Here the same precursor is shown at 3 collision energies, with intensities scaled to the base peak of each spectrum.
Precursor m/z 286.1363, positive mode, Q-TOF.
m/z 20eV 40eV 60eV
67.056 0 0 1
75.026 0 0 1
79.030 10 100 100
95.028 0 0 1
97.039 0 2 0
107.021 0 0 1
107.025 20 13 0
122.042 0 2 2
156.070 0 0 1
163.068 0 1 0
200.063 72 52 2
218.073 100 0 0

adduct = [M+H]+
fragments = 218.073 C11H9FN3O+, 200.063 C11H7FN3+, 107.025 C5H3N2O+
formula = C16H16FN3O
smiles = O=C(c1cnccn1)N(c1ccccc1F)C1CCCC1
